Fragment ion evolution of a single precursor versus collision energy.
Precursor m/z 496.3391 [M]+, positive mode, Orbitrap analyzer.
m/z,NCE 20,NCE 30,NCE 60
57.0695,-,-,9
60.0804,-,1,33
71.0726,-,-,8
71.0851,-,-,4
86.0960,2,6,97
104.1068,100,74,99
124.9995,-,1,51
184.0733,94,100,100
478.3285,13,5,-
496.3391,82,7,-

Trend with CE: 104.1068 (C5H14NO+) dominant early, 184.0733 (C5H15NO4P+) dominant late.
- Identify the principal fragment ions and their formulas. 478.3285 C24H49NO6P+, 184.0733 C5H15NO4P+, 124.9995 C2H6O4P+, 104.1068 C5H14NO+, 86.0960 C5H12N+, 60.0804 C3H10N+
- What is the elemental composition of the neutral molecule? C24H51NO7P+
- What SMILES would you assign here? C(CCCCCCC)CCCCCCCC(=O)OCC(O)COP(=O)(O)OCC[N+](C)(C)C
